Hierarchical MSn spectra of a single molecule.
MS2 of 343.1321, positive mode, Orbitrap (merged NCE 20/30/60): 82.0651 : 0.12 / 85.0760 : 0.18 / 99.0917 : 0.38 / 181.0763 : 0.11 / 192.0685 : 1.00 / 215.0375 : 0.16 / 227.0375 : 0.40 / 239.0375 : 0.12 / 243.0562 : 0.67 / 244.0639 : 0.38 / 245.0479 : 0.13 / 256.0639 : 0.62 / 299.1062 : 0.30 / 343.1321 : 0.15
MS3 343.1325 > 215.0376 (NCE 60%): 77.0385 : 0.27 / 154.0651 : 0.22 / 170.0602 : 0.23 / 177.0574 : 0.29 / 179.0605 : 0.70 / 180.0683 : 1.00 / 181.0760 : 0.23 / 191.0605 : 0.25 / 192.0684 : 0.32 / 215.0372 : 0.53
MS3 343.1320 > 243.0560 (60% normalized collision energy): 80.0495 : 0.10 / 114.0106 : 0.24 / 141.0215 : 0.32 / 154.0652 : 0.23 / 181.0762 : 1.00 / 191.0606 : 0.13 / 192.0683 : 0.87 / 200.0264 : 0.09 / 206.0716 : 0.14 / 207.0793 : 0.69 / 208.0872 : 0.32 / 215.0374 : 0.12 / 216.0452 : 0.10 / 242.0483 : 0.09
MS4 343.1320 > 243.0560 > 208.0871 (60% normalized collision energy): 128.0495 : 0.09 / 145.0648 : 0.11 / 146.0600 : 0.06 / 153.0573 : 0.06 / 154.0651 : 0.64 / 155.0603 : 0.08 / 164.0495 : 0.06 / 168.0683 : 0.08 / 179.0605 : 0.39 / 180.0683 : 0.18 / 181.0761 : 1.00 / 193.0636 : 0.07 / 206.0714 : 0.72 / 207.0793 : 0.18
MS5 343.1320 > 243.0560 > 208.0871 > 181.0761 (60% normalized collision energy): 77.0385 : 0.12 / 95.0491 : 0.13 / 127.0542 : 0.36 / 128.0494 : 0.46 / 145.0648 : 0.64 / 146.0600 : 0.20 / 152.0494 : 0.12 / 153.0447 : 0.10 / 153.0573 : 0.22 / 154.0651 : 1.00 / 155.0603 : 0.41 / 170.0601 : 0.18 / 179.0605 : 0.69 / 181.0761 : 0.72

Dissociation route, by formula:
C18H20ClN4O+ -(C6H12N2O)-> C12H8ClN2+
- Which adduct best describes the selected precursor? [M+H]+
- Which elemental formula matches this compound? C18H19ClN4O
- Canonical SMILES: C[N+]1([O-])CCN(C2=Nc3cc(Cl)ccc3Nc3ccccc32)CC1
- So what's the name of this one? Clozapine N-oxide
